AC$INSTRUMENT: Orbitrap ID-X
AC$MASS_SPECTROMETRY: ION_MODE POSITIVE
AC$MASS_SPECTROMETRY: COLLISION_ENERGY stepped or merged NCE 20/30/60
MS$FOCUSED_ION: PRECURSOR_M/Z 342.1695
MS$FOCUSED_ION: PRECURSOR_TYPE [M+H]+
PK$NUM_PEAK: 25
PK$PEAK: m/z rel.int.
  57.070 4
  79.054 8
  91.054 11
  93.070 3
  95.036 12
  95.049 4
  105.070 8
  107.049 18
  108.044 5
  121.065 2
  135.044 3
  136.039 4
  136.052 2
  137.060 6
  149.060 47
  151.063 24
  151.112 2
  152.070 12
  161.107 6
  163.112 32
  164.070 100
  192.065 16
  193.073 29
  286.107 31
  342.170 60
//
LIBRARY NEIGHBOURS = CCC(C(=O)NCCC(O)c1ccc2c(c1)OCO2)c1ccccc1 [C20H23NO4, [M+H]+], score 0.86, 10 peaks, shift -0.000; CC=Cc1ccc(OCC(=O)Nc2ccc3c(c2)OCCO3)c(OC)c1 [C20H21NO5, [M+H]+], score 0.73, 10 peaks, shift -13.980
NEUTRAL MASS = 341.1627
FORMULA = C20H23NO4
FRAGMENTS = 286.107 C16H16NO4+; 164.070 C9H10NO2+; 163.112 C11H15O+
SMILES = CCC(C)c1ccc(OCC(=O)Nc2ccc3c(c2)OCCO3)cc1
